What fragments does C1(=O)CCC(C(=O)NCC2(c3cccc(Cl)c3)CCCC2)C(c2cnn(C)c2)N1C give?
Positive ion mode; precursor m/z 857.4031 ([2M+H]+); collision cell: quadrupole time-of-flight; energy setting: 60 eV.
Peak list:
m/z        Rel. Int.  ion
--------------------------------
178.097    4          C9H12N3O+
178.100    6
192.116    3
194.130    3
220.109    100
398.163    6          C22H25ClN3O2+
